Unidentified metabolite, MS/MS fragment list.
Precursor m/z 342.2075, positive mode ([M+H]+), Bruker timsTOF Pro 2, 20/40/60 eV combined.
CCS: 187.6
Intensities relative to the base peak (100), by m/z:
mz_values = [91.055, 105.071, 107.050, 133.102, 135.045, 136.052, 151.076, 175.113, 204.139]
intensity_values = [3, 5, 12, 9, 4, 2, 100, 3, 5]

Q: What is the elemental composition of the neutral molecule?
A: C21H27NO3
Q: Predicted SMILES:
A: COc1ccc(CNC(=O)CC(C)(C)c2ccc(C)cc2)cc1OC
